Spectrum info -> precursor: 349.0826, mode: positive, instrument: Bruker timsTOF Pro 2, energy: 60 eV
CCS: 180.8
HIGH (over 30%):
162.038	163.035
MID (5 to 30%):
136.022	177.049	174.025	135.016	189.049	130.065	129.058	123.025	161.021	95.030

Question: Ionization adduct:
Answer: [M+H]+
Question: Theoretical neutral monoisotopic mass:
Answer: 348.0744
Question: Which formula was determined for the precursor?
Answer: C17H15F2N2O2S+
Question: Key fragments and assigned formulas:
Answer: 162.038 C9H8NS+; 130.065 C9H8N+; 95.030 C6H4F+
Question: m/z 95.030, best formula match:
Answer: C6H4F+
Question: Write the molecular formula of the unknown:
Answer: C17H14F2N2O2S
Question: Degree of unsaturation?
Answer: 11
Question: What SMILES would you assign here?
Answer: CC(NC(=O)c1ccccc1OC(F)F)c1ccc2ncsc2c1
